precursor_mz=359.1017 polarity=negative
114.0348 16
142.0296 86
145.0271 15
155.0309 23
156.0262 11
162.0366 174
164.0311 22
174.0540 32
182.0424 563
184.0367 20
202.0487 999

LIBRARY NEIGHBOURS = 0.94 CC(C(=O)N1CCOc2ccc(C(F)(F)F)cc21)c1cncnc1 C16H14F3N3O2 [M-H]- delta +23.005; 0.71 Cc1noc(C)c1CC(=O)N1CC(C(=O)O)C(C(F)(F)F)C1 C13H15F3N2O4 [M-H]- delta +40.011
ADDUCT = [M-H]-
CANDIDATE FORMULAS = C19H15F3N2O2 (+1.1 ppm), C16H17ClN6O2 (-3.3 ppm), C15H21ClF4O3 (-7.1 ppm), C17H23ClFO3P (+9.0 ppm), C10H19ClF2N6O4 (-9.6 ppm); 111 CHNOPSFCl formulas within 10 ppm
FORMULA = C19H15F3N2O2
FRAGMENTS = 202.0487 C9H7F3NO-; 182.0424 C9H6F2NO-; 174.0540 C8H7F3N-; 162.0366 C9H5FNO-; 142.0296 C9H4NO-
SMILES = C1COc2ccc(C(F)(F)F)cc2N1C(=O)Cc1c[nH]c2ccccc12
INSTRUMENT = Bruker timsTOF Pro 2
COLLISION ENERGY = 40 eV
CCS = 177.4
